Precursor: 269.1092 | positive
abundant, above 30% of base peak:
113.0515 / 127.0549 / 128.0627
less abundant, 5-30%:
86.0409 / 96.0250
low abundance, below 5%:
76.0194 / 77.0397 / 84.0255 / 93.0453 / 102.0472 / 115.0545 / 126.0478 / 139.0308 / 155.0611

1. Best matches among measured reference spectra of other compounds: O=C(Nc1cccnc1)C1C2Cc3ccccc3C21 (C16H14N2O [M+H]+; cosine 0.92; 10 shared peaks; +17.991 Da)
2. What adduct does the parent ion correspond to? [M+H]+
3. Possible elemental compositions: C13H14F2N2O2 (-1.5 ppm), C10H21ClN2O2S (+2.6 ppm), C16H13FN2O (+2.7 ppm), C11H19F2O3P (-7.7 ppm), C9H10F2N8 (+8.5 ppm); 24 CHNOPSFCl formulas within 10 ppm
4. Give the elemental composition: C16H13FN2O
5. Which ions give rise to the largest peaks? 139.0308 C6H4FN2O+; 113.0515 C5H6FN2+; 96.0250 C5H3FN+
6. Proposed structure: O=C(Nc1cncc(F)c1)C1C2Cc3ccccc3C21
7. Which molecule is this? N-(5-fluoropyridin-3-yl)-1H,1aH,6H,6aH-cyclopropa[a]indene-1-carboxamide
8. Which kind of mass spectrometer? Bruker timsTOF Pro 2
9. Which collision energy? 60 eV
10. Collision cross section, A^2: 171.0
